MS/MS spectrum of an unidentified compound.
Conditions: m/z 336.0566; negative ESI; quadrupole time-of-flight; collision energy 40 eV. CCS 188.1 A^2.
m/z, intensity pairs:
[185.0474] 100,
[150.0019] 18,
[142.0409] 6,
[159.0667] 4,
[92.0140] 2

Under [M-H]-, neutral M equals 336.0566 + 1.0073 = 337.0639 Da.
95 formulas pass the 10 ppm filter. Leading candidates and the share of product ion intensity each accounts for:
C11H14F3N5S2 -1.2 ppm, 100%
C16H11N5O2S +1.6 ppm, 100%
C11H12ClN9S +4.1 ppm, 100%
Tie-break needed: C16H11N5O2S = C11H14F3N5S2 on fragment coverage. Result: C16H11N5O2S (+1.6 ppm, RDBE 14).
Main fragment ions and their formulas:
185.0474 C9H5N4O-, loss of C7H5NOS
159.0667 C8H7N4-, loss of C8H3NO2S
150.0019 C7H4NOS-, loss of C9H6N4O
142.0409 C8H4N3-, loss of C8H6N2O2S
We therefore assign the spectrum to O=C(Nc1cccc(-c2nnc[nH]2)c1)c1csc(-c2ccoc2)n1, a compound of formula C16H11N5O2S.
